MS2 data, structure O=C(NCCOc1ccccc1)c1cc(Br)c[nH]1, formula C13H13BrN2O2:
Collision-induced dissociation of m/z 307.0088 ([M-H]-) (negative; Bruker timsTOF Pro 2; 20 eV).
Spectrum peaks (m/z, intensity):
- low abundance (≤ 5 %): 168.941 [C5H2BrN2-]
- less abundant (5–30 %): 182.957 [C6H4BrN2-]	307.010 [C13H12BrN2O2-]
- abundant (> 30 %): 93.035 [C6H5O-]	212.967 [C7H6BrN2O-]
